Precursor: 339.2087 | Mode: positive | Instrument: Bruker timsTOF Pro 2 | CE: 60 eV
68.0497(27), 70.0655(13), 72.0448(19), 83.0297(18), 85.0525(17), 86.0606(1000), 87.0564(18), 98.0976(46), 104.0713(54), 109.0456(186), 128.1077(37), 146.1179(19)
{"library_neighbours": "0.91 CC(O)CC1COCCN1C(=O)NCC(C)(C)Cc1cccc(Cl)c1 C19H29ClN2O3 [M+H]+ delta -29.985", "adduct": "[M+H]+", "formula": "C18H27FN2O3", "groups": "alcohol; urea; benzene ring; morpholine; aryl fluoride", "smiles": "CC(O)CC1COCCN1C(=O)NCC(C)(C)c1cccc(F)c1"}
